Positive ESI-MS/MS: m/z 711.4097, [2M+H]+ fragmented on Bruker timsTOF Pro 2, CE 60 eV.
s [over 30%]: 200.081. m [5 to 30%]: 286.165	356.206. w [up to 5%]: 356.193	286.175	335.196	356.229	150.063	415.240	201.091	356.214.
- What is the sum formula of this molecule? C19H25N5O2
- What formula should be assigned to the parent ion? C38H51N10O4+
- Which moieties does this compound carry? amide, benzene ring, piperazine
- Output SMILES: CCc1nc(-c2ccc(C(=O)N3CCN(C(=O)C(C)C)CC3)cc2)n[nH]1
